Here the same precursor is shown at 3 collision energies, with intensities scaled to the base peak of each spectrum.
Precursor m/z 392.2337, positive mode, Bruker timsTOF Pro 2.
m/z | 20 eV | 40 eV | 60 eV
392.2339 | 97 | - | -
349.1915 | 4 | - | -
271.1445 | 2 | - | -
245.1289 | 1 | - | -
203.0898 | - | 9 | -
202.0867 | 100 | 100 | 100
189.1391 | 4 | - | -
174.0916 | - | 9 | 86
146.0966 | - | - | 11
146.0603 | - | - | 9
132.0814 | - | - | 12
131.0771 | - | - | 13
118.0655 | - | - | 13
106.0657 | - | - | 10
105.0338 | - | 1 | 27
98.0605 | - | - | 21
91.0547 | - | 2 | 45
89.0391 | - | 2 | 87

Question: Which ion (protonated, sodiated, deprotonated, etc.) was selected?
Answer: [M+H]+
Question: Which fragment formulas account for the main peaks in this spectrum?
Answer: 202.0867 C12H12NO2+, 174.0916 C11H12NO+, 146.0966 C10H12N+, 132.0814 C9H10N+, 118.0655 C8H8N+, 106.0657 C7H8N+, 105.0338 C7H5O+, 98.0605 C5H8NO+
Question: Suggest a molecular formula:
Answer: C24H29N3O2
Question: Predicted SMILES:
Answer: Cc1ccc(C)c(N2CCN(C(=O)c3ccc(CN4CCCC4=O)cc3)CC2)c1
